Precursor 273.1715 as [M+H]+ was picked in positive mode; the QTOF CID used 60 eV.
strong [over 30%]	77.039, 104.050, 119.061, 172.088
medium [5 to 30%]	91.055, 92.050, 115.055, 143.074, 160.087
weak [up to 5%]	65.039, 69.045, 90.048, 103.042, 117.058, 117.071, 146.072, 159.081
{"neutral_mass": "272.1637", "formula": "C15H20N4O", "precursor_ion": "C15H21N4O+", "fragments": "172.088 C10H10N3+, 92.050 C6H6N+, 77.039 C6H5+", "diagnostic_ions": "77.039 = phenyl", "groups": "amide; benzene ring", "smiles": "n1c(-c2ccccc2)n[nH]c1CCNC(=O)CC(C)C"}
